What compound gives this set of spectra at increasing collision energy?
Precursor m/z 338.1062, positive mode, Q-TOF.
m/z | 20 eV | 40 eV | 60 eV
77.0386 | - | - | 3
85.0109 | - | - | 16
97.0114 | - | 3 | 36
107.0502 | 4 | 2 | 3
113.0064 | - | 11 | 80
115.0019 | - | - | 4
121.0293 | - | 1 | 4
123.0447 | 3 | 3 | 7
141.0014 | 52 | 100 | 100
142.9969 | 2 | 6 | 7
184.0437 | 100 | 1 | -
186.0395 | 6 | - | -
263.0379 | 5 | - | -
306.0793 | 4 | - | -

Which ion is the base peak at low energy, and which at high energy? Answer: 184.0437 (C8H10NO2S+) and 141.0014 (C6H5O2S+), respectively.
In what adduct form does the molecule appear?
[M+H]+
Which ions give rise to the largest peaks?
184.0437 C8H10NO2S+; 141.0014 C6H5O2S+; 113.0064 C5H5OS+; 97.0114 C5H5S+; 85.0109 C4H5S+
Formula:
C16H19NO5S
Structure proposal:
COCc1ccc(C2COCCN2Cc2ccc(C(=O)O)s2)o1
